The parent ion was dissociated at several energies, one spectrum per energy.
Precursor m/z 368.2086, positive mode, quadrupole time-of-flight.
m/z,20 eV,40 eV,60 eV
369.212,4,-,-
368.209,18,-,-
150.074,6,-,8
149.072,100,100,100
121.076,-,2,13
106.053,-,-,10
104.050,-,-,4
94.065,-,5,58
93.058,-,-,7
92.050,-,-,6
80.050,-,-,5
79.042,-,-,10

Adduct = [M+H]+
Fragments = 149.072 C8H9N2O+; 121.076 C7H9N2+; 94.065 C6H8N+
Formula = C20H25N5O2
Smiles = Cc1ccnc(NC(=O)C2CCN(C(=O)c3ccc(N(C)C)nc3)CC2)c1
